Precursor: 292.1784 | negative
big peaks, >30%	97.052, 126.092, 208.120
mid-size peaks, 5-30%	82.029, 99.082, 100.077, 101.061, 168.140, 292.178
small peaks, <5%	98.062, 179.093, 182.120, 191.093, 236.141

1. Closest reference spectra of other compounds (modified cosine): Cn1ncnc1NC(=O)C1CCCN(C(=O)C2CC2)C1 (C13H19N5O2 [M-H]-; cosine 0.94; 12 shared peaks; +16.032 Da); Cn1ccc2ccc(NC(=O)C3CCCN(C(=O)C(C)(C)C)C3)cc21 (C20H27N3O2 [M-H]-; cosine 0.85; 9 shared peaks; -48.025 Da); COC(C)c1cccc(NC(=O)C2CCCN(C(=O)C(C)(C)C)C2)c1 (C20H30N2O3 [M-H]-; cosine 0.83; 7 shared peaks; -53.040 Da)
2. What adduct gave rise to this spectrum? [M-H]-
3. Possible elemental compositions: C14H23N5O2 (+1.7 ppm), C13H28ClN3O2 (-4.5 ppm), C11H27N5O2S (-9.8 ppm); 8 CHNOPSFCl formulas within 10 ppm
4. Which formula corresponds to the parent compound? C14H23N5O2
5. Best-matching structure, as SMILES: CCC(C)C(=O)N1CCCC(C(=O)Nc2ncnn2C)C1
6. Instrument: Bruker timsTOF Pro 2
7. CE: 40 eV
8. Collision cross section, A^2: 173.4
